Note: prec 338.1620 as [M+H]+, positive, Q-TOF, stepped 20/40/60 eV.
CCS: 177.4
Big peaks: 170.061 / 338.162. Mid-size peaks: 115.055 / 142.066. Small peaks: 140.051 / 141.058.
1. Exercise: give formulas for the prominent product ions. 170.061 C11H8NO+, 142.066 C10H8N+
2. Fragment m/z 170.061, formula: C11H8NO+
3. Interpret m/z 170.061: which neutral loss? C7H12N4O
4. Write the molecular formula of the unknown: C18H19N5O2
5. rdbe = 12
6. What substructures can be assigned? amide; methoxy; benzene ring; pyridine; pyrrolidine
7. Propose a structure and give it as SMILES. COC1CC(c2ncn[nH]2)N(C(=O)c2cccc3ccc(C)nc23)C1
